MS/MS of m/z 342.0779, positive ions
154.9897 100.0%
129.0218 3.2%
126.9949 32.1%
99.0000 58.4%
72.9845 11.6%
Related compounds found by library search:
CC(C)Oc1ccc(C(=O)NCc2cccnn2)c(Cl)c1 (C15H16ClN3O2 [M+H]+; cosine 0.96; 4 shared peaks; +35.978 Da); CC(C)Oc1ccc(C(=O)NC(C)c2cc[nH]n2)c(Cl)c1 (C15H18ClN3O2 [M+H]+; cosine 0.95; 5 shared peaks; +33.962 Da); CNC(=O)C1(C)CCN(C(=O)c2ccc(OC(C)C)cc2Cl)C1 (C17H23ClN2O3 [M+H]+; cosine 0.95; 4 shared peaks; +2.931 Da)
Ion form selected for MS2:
[M+H]+
Proposed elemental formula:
C15H17Cl2N3O2
Putative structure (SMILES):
CC(C)Oc1ccc(C(=O)NCc2nn(C)cc2Cl)c(Cl)c1
MS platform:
Bruker timsTOF Pro 2
Which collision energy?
60 eV
Collision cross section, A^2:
182.4
